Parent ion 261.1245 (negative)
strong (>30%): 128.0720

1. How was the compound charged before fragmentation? [M-H]-
2. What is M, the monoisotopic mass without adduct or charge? 262.1317
3. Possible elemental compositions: C14H18N2O3 (+0.1 ppm), C7H18N8OS (-2.5 ppm), C9H19ClN6O (+3.4 ppm), C8H19N6O2P (+4.1 ppm); 6 CHNOPSFCl formulas within 5 ppm
4. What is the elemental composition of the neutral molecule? C14H18N2O3
5. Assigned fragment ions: 128.0720 C6H10NO2-
6. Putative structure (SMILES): Cc1cccc(NC(=O)N2CCCC(C(=O)O)C2)c1
7. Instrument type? Orbitrap ID-X
8. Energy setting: 20% (normalized)
